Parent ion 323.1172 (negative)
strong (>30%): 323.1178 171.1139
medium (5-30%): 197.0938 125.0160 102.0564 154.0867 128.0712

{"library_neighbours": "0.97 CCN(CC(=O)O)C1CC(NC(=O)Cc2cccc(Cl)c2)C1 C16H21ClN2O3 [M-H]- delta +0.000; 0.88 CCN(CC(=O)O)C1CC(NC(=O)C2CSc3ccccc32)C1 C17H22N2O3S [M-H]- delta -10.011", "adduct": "[M-H]-", "neutral_mass": "324.1241", "formula": "C16H21ClN2O3", "fragments": "197.0938 C9H13N2O3-; 171.1139 C8H15N2O2-; 154.0867 C8H12NO2-; 128.0712 C6H10NO2-; 125.0160 C7H6Cl-; 102.0564 C4H8NO2-", "rdbe": "7", "smiles": "CCN(CC(=O)O)C1CC(NC(=O)Cc2ccccc2Cl)C1", "name": "2-({3-[2-(2-chlorophenyl)acetamido]cyclobutyl}(ethyl)amino)acetic acid", "instrument": "Bruker timsTOF Pro 2", "collision_energy": "stepped 20/40/60 eV", "ccs": "175.3"}
